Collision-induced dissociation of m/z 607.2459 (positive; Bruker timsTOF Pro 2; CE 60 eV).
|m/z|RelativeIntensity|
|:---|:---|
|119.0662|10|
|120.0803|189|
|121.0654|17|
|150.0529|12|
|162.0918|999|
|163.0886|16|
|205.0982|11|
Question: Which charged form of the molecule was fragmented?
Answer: [2M+H]+
Question: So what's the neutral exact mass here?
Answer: 303.1195
Question: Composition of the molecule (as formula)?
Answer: C13H16F3N3O2
Question: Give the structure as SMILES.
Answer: CC(=O)Nc1cccc(C(C)NC(=O)NCC(F)(F)F)c1
